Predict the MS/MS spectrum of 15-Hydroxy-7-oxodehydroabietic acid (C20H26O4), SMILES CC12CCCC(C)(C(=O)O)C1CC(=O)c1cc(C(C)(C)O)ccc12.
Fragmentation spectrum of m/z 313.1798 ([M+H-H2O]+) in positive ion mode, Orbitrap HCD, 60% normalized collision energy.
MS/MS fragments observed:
large (>30%)	91.054	119.049	129.070	131.085	141.070	142.077	145.065	147.044	159.080	185.096	211.112
medium (5-30%)	115.054
